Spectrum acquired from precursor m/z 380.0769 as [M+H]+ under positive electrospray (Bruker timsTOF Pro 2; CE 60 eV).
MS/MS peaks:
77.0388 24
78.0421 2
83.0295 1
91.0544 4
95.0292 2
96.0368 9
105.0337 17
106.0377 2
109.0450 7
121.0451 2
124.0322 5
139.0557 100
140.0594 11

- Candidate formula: C18H15F2NO4S
- Major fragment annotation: 139.0557 C8H8FO+, 124.0322 C7H5FO+, 109.0450 C7H6F+, 105.0337 C7H5O+, 96.0368 C6H5F+, 91.0544 C7H7+, 77.0388 C6H5+
- SMILES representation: COc1ccc(CS(=O)(=O)Cc2coc(-c3ccc(F)cc3)n2)cc1F
